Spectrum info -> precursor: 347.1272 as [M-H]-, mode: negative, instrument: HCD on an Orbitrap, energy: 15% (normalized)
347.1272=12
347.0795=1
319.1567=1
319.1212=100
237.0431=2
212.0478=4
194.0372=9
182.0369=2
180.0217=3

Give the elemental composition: C17H21ClN4O2
Formula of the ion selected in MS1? C17H20ClN4O2-
Structure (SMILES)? COc1cc(-c2cn(CC(=O)NC3CCCCC3)nn2)ccc1Cl
What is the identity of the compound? 2-[4-(4-chloro-3-methoxyphenyl)-1H-1,2,3-triazol-1-yl]-N-cyclohexylacetamide
